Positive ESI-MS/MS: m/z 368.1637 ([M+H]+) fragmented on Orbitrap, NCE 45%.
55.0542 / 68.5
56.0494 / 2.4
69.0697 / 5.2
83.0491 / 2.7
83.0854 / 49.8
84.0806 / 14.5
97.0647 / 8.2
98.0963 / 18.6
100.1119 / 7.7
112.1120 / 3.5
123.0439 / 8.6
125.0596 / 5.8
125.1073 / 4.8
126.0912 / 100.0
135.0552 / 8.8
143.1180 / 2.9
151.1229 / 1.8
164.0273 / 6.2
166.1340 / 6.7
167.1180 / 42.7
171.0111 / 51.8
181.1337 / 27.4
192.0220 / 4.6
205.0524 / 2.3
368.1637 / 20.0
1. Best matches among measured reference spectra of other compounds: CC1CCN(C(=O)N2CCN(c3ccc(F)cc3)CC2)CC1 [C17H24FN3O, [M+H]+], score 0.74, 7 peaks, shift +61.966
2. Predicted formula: C17H25N3O4S
3. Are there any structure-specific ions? 84.0806 = tetrahydropyridinium (piperidine type)
4. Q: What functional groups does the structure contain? methoxy, sulfonamide, urea, benzene ring, piperidine
5. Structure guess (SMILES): COc1ccc(S(=O)(=O)N2CC(NC(=O)N3CCC(C)CC3)C2)cc1
